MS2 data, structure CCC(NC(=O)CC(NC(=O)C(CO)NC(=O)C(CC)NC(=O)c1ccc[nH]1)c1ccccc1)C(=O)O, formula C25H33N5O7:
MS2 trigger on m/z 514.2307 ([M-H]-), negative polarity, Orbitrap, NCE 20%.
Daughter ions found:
BEGIN PEAKS
	514.228		100
	232.097		20
	484.218		7
	336.154		6
	251.114		6
	177.067		5
	281.124		4
	496.218		2
END PEAKS
